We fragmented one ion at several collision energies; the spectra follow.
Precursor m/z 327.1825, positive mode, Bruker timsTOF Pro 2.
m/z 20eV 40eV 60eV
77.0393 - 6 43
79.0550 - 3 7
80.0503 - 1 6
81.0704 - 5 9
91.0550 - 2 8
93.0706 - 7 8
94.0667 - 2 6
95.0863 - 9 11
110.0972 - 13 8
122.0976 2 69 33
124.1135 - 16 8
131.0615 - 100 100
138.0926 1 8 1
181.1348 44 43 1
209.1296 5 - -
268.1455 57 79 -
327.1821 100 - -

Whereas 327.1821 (C18H23N4O2+) is the most intense fragment under gentle conditions, 131.0615 (C8H7N2+) prevails under harsh ones.
{"adduct": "[M+H]+", "fragments": "268.1455 C16H18N3O+; 181.1348 C10H17N2O+; 131.0615 C8H7N2+; 124.1135 C8H14N+; 122.0976 C8H12N+; 110.0972 C7H12N+; 95.0863 C7H11+; 77.0393 C6H5+", "formula": "C18H22N4O2", "smiles": "CNC(=O)CN1CC2CCCC2(c2nc(-c3ccccc3)no2)C1"}
